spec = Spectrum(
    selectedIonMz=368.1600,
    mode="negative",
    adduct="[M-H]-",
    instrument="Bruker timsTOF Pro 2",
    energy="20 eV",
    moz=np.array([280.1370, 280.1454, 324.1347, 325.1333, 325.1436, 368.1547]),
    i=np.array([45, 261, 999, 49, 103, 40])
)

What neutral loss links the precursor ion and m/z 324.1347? C2H4O. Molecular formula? C18H22F3N3O2. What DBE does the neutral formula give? 8. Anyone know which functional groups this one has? alcohol, urea, benzene ring, indole, piperidine, trifluoromethyl. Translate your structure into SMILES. Cc1cccc2[nH]cc(CCNC(=O)N3CCC(O)(C(F)(F)F)CC3)c12.
